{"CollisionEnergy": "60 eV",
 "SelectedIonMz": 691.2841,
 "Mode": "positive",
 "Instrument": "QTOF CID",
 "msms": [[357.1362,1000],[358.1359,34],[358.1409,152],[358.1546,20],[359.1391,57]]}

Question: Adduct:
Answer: [2M+Na]+
Question: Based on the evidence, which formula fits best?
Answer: C16H22N4O2S
